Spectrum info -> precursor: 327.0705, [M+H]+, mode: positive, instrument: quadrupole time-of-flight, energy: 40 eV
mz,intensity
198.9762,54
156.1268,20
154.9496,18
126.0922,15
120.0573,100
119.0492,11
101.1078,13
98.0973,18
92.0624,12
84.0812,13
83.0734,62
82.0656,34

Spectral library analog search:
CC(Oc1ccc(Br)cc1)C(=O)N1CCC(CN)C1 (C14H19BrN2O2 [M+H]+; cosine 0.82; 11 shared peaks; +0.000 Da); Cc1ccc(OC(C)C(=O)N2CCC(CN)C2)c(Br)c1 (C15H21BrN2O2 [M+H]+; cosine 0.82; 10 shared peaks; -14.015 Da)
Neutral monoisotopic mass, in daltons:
326.0630
Which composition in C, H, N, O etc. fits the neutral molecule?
C14H19BrN2O2
Main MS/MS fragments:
198.9762 C8H8BrO+; 156.1268 C8H16N2O+; 154.9496 C6H4Br+; 126.0922 C7H12NO+; 120.0573 C8H8O+; 98.0973 C6H12N+; 83.0734 C5H9N+; 82.0656 C5H8N+
Groups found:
amide, primary amine, benzene ring, pyrrolidine, aryl bromide
Translate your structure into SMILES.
CC(Oc1cccc(Br)c1)C(=O)N1CCC(CN)C1
